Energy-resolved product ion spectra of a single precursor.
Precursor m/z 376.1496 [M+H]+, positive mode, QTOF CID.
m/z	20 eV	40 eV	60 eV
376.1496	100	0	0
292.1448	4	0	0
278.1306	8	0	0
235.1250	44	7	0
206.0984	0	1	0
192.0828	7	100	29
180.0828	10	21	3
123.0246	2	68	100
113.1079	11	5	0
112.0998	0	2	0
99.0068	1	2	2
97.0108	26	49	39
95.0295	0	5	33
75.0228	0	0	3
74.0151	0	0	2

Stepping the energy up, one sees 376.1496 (C19H23FN3O2S+) lose its lead to 123.0246 (C7H4FO+).
1. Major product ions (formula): 235.1250 C13H16FN2O+; 192.0828 C11H11FNO+; 180.0828 C10H11FNO+; 123.0246 C7H4FO+; 113.1079 C6H13N2+; 97.0108 C5H5S+; 95.0295 C6H4F+
2. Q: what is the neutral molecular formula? C19H22FN3O2S
3. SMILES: O=C(CN1CCCN(C(=O)c2ccc(F)cc2)CC1)NCc1cccs1
